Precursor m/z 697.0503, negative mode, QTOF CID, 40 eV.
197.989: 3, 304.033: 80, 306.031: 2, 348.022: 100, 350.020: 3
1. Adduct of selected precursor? [2M-H]-
2. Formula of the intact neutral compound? C12H15NO7S2
3. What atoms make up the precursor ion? C24H29N2O14S4-
4. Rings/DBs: 6
